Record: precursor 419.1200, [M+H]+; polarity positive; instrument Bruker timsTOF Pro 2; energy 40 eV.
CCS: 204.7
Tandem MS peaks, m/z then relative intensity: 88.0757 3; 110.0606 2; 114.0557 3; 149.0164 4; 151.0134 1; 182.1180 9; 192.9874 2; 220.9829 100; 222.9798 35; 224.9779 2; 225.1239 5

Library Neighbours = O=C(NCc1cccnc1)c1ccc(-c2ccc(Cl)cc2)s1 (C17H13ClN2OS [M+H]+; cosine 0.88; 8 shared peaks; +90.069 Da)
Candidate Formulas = C21H23ClN2O3S (+2.2 ppm), C21H20ClFN2O4 (+7.6 ppm), C10H21Cl2FN10O3 (-7.6 ppm); 231 CHNOPSFCl formulas within 10 ppm
Formula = C21H23ClN2O3S
Fragments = 225.1239 C11H17N2O3+, 220.9829 C11H6ClOS+, 182.1180 C10H16NO2+
Smiles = O=C(c1ccc(-c2ccc(Cl)cc2)s1)N1CCCC(C(=O)N2CCOCC2)C1
